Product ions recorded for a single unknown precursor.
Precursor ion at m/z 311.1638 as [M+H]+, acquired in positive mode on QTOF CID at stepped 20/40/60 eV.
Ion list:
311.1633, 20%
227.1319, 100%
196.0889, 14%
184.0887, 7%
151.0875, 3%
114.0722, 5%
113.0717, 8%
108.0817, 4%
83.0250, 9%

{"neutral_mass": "310.1554", "precursor_ion": "C13H20FN6O2+", "fragments": "227.1319 C10H16FN4O+; 196.0889 C9H11FN3O+; 184.0887 C8H11FN3O+; 114.0722 C6H9FN+", "formula": "C13H19FN6O2", "rdbe": "7", "groups": "tertiary amine; aniline nitrogen; pyrrolidine", "smiles": "Cc1noc(CN(C)CC2CC(F)CN2c2nnc(C)o2)n1"}
